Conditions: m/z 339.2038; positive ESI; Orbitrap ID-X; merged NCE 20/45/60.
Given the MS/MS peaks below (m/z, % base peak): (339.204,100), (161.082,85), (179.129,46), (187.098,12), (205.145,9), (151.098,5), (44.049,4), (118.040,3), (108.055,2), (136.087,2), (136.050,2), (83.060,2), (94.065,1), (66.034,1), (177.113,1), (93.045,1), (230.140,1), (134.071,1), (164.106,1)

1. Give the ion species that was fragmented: [M+H]+
2. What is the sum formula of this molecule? C17H22N8
3. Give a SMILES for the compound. CCNc1cc(C)nc(N2CCN(c3ncnc4[nH]ccc34)CC2)n1
